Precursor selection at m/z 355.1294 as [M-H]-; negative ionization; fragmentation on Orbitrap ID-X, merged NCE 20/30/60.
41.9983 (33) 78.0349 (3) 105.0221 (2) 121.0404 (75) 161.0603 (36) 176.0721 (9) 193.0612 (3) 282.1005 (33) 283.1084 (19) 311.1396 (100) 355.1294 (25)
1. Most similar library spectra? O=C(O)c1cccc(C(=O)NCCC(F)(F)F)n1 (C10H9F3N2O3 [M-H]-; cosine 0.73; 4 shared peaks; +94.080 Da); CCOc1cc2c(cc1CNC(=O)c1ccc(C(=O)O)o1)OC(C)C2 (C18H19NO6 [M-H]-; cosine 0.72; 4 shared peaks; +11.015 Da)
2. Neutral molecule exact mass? 356.1372
3. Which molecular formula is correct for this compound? C19H20N2O5
4. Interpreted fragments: 311.1396 C18H19N2O3-, 283.1084 C16H15N2O3-, 282.1005 C16H14N2O3-, 176.0721 C10H10NO2-, 161.0603 C10H9O2-, 121.0404 C6H5N2O-, 41.9983 CNO-
5. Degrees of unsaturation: 11
6. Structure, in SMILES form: CCOc1cc2c(cc1CNC(=O)c1cccc(C(=O)O)n1)OC(C)C2
